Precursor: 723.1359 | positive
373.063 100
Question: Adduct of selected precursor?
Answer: [2M+Na]+
Question: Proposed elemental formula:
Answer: C16H15FN2O4S
Question: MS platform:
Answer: Bruker timsTOF Pro 2
Question: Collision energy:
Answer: 20/40/60 eV combined
Question: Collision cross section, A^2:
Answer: 235.5
